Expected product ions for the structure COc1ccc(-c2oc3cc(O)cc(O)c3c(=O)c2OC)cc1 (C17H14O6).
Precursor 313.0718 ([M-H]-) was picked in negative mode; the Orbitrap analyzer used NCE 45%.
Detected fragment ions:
m/z,Rel. Int. (%),Ion
241.050,3,C14H9O4-
255.029,50,C14H7O5-
269.045,5,C15H9O5-
283.024,100,C15H7O6-
298.047,15,C16H10O6-
